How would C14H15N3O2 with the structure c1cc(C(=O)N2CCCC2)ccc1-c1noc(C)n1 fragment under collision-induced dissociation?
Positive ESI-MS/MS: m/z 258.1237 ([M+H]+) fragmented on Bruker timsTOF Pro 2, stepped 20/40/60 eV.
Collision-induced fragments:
mz: 88.031,90.034,98.061,117.045,118.029,130.029,145.040,146.024,159.056,187.051,217.098,258.125
Intensity: 9,14,7,18,3,2,4,14,6,68,2,100
annotation: C7H4+,C6H4N+,C5H8NO+,C7H5N2+,C7H4NO+,C8H4NO+,C8H5N2O+,-,C9H7N2O+,C10H7N2O2+,-,C14H16N3O2+
Collision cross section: 160.8
